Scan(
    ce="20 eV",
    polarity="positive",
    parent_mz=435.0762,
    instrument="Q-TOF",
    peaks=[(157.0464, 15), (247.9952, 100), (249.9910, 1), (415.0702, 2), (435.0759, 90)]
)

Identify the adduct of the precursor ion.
[M+H]+
Identify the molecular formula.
C19H16F2N4O2S2
Q: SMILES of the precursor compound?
CN(Cc1ccc(OC(F)F)cc1)C(=O)CSc1nnc2sc3ccccc3n12
